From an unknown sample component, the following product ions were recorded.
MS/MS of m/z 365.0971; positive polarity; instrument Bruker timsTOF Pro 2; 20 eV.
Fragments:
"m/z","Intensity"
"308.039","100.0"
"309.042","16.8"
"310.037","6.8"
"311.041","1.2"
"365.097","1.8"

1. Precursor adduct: [M+H]+
2. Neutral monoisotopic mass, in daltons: 364.0893
3. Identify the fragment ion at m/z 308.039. C14H11FNO4S+
4. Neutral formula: C17H17FN2O4S
5. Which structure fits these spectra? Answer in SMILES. COc1ccc(S(=O)(=O)Nc2cccc(C(=O)NC3CC3)c2)c(F)c1
